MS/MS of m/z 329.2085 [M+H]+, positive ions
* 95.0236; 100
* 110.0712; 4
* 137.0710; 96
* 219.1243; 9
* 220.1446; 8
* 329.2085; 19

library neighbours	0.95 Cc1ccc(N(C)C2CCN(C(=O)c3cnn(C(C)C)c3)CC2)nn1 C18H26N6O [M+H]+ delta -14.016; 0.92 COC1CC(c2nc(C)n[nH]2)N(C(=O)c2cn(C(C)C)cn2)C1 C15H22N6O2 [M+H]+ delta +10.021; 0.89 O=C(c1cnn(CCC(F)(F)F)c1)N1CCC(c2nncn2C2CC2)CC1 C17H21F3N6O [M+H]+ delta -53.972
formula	C17H24N6O
fragments	220.1446 C12H18N3O+; 219.1243 C11H15N4O+; 137.0710 C7H9N2O+; 110.0712 C5H8N3+; 95.0236 C4H3N2O+
name	N-methyl-N-{1-[1-(propan-2-yl)-1H-pyrazole-4-carbonyl]piperidin-4-yl}pyridazin-3-amine
smiles	CC(C)n1cc(C(=O)N2CCC(N(C)c3cccnn3)CC2)cn1
instrument	Orbitrap ID-X
collision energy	stepped or merged NCE 20/30/60
